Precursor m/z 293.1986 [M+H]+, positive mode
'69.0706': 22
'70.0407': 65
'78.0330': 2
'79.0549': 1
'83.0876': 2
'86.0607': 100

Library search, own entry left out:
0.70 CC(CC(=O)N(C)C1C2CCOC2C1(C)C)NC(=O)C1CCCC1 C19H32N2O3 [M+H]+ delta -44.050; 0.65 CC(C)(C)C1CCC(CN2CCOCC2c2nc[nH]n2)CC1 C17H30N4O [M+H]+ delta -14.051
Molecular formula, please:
C15H24N4O2
In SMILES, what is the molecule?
O=C(C1CCCCCCC1)N1CCOCC1c1nc[nH]n1
Name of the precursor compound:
4-cyclooctanecarbonyl-3-(1H-1,2,4-triazol-3-yl)morpholine
Instrument:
Bruker timsTOF Pro 2
Collision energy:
60 eV
